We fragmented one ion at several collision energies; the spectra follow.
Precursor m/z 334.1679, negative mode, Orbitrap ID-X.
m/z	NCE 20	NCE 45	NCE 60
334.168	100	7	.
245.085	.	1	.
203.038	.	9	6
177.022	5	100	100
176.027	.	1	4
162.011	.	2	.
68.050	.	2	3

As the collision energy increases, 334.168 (C18H25ClN3O-) gives way to 177.022 (C9H6ClN2-) as the dominant ion.
{"adduct": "[M-H]-", "fragments": "177.022 C9H6ClN2-", "formula": "C18H26ClN3O", "class": "Aminoquinolines and derivatives", "smiles": "CCN(CCO)CCCC(C)Nc1ccnc2cc(Cl)ccc12", "name": "Hydroxychloroquine"}
